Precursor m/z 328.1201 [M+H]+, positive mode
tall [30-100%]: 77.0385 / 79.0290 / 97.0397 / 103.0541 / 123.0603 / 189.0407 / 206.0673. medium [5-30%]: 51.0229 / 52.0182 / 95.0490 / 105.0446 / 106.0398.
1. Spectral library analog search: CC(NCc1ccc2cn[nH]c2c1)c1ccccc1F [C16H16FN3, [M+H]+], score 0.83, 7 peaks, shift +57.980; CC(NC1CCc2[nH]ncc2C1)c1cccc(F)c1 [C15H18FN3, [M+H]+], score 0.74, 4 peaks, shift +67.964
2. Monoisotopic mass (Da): 327.1132
3. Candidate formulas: C12H19F2NO7 (-0.4 ppm), C16H22FNOS2 (+0.4 ppm), C16H14FN5O2 (-1.0 ppm); 25 CHNOPSFCl formulas within 5 ppm
4. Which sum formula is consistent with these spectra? C16H14FN5O2
5. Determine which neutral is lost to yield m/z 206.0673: C8H7F
6. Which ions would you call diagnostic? 77.0385 = phenyl
7. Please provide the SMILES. CC(NC(=O)Cc1nnc(-c2cnccn2)o1)c1ccc(F)cc1
8. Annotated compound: N-[1-(4-FLUOROPHENYL)ETHYL]-2-[5-(PYRAZIN-2-YL)-1,3,4-OXADIAZOL-2-YL]ACETAMIDE
9. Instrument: Orbitrap ID-X, MSn scans merged into one pseudo-MS2
10. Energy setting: merged NCE 15/20/40/60
